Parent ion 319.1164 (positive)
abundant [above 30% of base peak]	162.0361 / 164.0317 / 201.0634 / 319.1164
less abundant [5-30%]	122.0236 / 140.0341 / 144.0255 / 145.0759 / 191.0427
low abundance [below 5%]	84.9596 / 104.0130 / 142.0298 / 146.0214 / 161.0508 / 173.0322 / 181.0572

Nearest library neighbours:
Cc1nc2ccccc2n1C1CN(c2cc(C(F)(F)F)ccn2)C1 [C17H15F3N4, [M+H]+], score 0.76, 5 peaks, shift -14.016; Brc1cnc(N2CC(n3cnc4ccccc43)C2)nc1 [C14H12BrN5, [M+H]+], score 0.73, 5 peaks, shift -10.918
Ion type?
[M+H]+
Elemental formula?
C16H13F3N4
Which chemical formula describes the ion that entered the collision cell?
C16H14F3N4+
What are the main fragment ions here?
201.0634 C9H8F3N2+, 181.0572 C9H7F2N2+, 173.0322 C7H4F3N2+, 146.0214 C6H3F3N+, 145.0759 C9H9N2+
Best-matching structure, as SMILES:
c1ccc2ncn(C3CN(c4cccc(C(F)(F)F)n4)C3)c2c1
Which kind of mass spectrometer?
Orbitrap ID-X
Collision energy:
merged NCE 15/20/30/60
